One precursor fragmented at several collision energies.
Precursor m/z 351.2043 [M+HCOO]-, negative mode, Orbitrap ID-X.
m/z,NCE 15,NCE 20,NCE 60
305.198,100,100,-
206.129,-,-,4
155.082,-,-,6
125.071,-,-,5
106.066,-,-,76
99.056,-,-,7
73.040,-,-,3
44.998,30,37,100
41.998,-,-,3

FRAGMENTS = 305.198 C16H25N4O2-; 106.066 C7H8N-
FORMULA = C16H26N4O2
SMILES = CC(C)C(N)C(=O)NCC(=O)NCCN(C)c1ccccc1
